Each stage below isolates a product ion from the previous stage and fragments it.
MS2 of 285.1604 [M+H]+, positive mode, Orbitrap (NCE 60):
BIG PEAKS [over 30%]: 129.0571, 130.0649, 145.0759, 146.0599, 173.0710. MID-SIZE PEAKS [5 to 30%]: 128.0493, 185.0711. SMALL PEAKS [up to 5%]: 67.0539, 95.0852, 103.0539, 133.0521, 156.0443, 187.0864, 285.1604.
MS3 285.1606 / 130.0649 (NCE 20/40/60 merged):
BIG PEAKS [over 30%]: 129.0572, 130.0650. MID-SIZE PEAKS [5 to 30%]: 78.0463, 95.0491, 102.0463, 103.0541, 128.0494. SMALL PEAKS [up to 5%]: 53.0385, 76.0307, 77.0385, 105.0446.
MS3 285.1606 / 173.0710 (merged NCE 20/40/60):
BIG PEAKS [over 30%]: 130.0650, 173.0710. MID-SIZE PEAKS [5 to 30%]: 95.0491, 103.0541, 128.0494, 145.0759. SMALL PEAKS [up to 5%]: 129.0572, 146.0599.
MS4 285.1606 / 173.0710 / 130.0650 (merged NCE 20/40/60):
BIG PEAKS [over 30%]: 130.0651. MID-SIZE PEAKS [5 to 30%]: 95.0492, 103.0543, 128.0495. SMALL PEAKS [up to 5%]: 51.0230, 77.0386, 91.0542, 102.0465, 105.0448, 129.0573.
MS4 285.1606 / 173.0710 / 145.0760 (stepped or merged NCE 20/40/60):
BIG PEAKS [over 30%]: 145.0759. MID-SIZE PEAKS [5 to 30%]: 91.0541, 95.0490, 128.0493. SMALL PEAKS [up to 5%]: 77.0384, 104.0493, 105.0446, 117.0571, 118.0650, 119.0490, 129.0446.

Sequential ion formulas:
C17H21N2O2+, minus C8H13NO2 gives C9H8N+
C17H21N2O2+, minus C7H12O gives C10H9N2O+, minus CHNO gives C9H8N+
C17H21N2O2+, minus C7H12O gives C10H9N2O+, minus CO gives C9H9N2+
formula	C17H20N2O2
smiles	C(=O)(NCC1(CO)CCCC1)c1ccnc2ccccc12
